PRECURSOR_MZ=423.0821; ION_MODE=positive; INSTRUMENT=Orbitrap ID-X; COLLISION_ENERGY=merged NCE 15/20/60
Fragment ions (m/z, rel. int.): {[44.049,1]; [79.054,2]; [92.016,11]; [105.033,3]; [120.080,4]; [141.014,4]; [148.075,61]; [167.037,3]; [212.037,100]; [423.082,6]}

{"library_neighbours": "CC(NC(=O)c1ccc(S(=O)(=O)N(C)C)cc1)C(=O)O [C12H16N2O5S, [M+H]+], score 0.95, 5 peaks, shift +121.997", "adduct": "[M+H]+", "neutral_mass": "422.0748", "formula": "C19H16F2N2O5S", "smiles": "CN(C)S(=O)(=O)c1ccc(C(=O)OCc2cc(-c3ccc(F)cc3F)on2)cc1"}
